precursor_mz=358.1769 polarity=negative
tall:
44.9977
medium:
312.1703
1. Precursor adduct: [M+HCOO]-
2. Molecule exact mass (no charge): 313.1790
3. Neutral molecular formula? C18H23N3O2
4. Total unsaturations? 9
5. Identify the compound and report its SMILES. COc1cccc(CC(=O)Nc2cnn(C3CCCC3)c2C)c1
6. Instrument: Orbitrap ID-X
7. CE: NCE 20
